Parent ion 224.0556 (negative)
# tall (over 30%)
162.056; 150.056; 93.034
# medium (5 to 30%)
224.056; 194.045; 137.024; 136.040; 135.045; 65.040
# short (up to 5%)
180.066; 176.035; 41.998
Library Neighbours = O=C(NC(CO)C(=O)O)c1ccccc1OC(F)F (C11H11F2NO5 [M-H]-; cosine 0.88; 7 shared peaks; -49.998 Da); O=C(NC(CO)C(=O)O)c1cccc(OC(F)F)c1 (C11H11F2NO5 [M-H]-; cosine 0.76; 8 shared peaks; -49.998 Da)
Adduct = [M-H]-
Neutral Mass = 225.0637
Candidate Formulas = C5H12ClN5O3 (0.0 ppm), C8H13F2NO2S (-2.8 ppm), C10H11NO5 (-3.8 ppm); 5 CHNOPSFCl formulas within 5 ppm
Formula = C10H11NO5
Neutral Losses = CH2O (formaldehyde) to 194.045
Diagnostic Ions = 41.998 = cyanate
Class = Benzene and substituted derivatives / Benzoic acids and derivatives
Np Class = Amino acids and Peptides / Small peptides
Smiles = O=C(NC(CO)C(=O)O)c1ccccc1O
Name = Madurastatin B2
Reported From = Actinomadura madurae
Instrument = Orbitrap ID-X, MSn scans merged into one pseudo-MS2
Collision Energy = NCE 20/30/40/60 merged
